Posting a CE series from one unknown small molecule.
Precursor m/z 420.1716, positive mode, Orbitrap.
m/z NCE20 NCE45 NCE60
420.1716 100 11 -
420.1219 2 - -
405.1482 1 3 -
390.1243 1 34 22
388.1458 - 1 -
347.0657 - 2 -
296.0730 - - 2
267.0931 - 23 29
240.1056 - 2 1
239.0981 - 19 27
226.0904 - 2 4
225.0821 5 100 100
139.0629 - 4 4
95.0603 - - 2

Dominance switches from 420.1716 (C24H23FN3O3+) to 225.0821 (C14H10FN2+) across the collision energy range.
ADDUCT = [M+H]+
FORMULA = C24H22FN3O3
NAME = N-(2,5-dimethoxyphenyl)-3-[2-(4-fluorophenyl)imidazo[1,2-a]pyridin-3-yl]propanamide
SMILES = C(=O)(CCc1c(-c2ccc(F)cc2)nc2ccccn12)Nc1cc(OC)ccc1OC
